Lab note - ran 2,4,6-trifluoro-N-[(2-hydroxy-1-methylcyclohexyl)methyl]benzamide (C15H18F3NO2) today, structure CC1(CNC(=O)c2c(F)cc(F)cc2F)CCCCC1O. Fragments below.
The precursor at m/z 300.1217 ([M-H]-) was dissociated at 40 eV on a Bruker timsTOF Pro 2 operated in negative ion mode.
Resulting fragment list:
strong (>30%): 111.006 [C6HF2-] 111.082 [C7H11O-] 131.012 [C6H2F3-]
medium (5-30%): 109.067
weak (<5%): 109.065 [C7H9O-]
Collision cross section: 167.8
